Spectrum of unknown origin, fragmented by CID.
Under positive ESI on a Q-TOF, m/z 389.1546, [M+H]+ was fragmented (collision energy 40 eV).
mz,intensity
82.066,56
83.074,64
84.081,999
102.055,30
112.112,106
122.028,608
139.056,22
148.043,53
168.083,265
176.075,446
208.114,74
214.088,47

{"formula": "C17H25FN2O5S", "smiles": "c1(F)ccccc1OCCN(CC(=O)O)C1CCN(S(=O)(=O)CC)CC1"}
